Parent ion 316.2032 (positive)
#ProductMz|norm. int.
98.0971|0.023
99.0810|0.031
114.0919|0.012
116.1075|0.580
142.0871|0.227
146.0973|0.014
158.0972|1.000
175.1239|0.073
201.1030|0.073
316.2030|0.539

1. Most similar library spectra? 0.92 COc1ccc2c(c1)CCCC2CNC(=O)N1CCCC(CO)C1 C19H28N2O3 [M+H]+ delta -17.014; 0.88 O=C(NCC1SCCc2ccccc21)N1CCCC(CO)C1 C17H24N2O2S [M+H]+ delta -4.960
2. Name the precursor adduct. [M+H]+
3. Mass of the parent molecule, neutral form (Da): 315.1947
4. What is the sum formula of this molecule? C18H25N3O2
5. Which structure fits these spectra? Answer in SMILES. [nH]1cc(CCNC(=O)N2CCC(C)C2CO)c2ccc(C)cc12
6. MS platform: Bruker timsTOF Pro 2
7. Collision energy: 20 eV
